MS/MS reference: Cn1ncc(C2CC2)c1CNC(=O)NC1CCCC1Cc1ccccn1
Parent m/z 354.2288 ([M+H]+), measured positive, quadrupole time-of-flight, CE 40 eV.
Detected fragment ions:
tall [30-100%]	160.1130
medium [5-30%]	203.1188 / 135.0924 / 94.0657 / 152.1192 / 93.0579
short [0-5%]	123.0925 / 106.0656 / 108.0814
Ion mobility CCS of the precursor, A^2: 184.0
